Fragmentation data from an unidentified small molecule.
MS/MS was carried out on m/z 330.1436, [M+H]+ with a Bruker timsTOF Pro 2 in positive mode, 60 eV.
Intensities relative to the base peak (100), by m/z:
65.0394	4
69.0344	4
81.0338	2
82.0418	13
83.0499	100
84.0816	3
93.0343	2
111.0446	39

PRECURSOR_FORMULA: C15H19F3N3O2+
What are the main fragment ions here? 111.0446 C6H7O2+, 83.0499 C5H7O+, 69.0344 C4H5O+
Q: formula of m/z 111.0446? C6H7O2+
Product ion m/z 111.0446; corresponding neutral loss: C9H12F3N3
Proposed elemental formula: C15H18F3N3O2
Connectivity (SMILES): FC(F)(F)c1ccn(C2CCN(Cc3ccc(CO)o3)CC2)n1
